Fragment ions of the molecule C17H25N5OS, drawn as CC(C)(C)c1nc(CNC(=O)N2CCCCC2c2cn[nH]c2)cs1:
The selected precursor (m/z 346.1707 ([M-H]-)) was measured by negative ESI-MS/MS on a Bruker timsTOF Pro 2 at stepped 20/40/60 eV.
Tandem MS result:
major, > 30 %: 346.1718 [C17H24N5OS-] / 176.0822 [C9H10N3O-] / 169.0797 [C8H13N2S-] | moderate, 5–30 %: 150.1031 [C8H12N3-] / 115.0588 / 106.0540 [C6H6N2-] | minor, ≤ 5 %: 67.0304 [C3H3N2-]
